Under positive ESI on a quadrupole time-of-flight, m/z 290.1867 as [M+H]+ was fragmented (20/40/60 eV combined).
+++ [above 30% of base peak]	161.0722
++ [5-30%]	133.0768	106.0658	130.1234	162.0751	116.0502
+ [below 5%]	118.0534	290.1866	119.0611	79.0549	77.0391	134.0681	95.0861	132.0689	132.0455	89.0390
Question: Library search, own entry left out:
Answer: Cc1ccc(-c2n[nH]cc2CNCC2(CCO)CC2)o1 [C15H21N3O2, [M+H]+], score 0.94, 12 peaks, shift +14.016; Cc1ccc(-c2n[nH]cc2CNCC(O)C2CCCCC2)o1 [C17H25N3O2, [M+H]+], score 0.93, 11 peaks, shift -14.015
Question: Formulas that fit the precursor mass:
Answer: C9H23N9S (-1.0 ppm), C16H23N3O2 (+1.4 ppm), C11H24ClN7 (+4.3 ppm); 9 CHNOPSFCl formulas within 10 ppm
Question: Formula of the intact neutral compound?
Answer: C16H23N3O2
Question: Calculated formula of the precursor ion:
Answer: C16H24N3O2+
Question: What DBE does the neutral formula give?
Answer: 7
Question: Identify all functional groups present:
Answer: alcohol, secondary amine, furan, pyrazole
Question: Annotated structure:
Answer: c1(-c2n[nH]cc2CNCC2(CO)CCCC2)ccc(C)o1
Question: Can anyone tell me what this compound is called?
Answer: {1-[({[3-(5-methylfuran-2-yl)-1H-pyrazol-4-yl]methyl}amino)methyl]cyclopentyl}methanol
